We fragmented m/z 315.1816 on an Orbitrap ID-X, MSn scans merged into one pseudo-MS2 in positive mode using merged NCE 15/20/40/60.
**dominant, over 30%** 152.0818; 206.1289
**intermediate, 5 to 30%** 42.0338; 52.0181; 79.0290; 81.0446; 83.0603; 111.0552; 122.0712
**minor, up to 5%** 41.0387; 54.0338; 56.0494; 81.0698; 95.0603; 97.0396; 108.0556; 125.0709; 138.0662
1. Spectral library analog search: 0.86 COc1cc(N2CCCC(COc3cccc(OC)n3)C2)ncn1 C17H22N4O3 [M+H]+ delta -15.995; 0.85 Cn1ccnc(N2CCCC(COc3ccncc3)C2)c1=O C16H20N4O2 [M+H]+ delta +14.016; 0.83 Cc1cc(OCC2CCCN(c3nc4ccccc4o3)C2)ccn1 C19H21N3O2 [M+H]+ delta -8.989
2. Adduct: [M+H]+
3. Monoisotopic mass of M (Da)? 314.1743
4. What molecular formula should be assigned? C17H22N4O2
5. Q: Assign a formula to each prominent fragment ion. 206.1289 C11H16N3O+; 152.0818 C7H10N3O+; 122.0712 C6H8N3+; 111.0552 C5H7N2O+; 83.0603 C4H7N2+; 81.0446 C4H5N2+; 79.0290 C4H3N2+; 42.0338 C2H4N+
6. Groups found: methoxy, pyridine, piperidine
7. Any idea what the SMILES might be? COc1nccnc1N1CCCC(COc2ccnc(C)c2)C1
